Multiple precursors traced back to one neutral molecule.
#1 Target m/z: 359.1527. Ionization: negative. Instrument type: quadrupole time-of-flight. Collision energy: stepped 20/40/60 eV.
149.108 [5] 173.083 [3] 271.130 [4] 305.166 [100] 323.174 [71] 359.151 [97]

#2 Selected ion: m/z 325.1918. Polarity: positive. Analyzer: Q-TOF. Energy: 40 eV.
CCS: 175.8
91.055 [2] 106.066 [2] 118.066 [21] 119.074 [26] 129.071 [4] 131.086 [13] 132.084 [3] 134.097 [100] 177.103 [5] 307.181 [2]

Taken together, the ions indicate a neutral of 324.1833 from 359.1527 as [M+Cl]-; 324.1845 from 325.1918 as [M+H]+.
FORMULA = C20H24N2O2
FRAGMENTS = from the [M+H]+ precursor, 177.103 C10H13N2O+, 134.097 C9H12N+, 131.086 C10H11+, 119.074 C8H9N+, 118.066 C8H8N+
SMILES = CC(CCc1ccncc1)NC(=O)C1(O)CCc2ccccc2C1
